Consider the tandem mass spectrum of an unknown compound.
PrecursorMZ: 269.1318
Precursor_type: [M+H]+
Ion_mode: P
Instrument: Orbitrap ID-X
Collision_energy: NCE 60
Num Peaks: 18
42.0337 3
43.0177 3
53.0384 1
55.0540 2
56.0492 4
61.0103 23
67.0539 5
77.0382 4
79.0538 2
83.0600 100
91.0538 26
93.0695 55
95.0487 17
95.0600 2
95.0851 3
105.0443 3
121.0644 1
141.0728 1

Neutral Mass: 268.1245
Precursor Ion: C13H21N2O2S+
Fragments: 105.0443 C6H5N2+, 95.0487 C6H7O+, 93.0695 C7H9+, 91.0538 C7H7+, 83.0600 C4H7N2+, 77.0382 C6H5+, 67.0539 C5H7+, 61.0103 C2H5S+
Formula: C13H20N2O2S
Rdbe: 5
Smiles: CSCC1CCC(C(=O)O)(n2cc(C)cn2)CC1
